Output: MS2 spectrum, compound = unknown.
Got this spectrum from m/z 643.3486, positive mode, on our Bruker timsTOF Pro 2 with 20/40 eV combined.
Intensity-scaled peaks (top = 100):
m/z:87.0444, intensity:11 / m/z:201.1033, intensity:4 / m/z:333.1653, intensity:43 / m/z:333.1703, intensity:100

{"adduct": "[2M+Na]+", "formula": "C18H22N4O", "rdbe": "10", "groups": "urea, benzene ring, pyrimidine", "smiles": "CC(C)(C)c1ncc(NC(=O)N2CCc3ccccc3C2)cn1"}
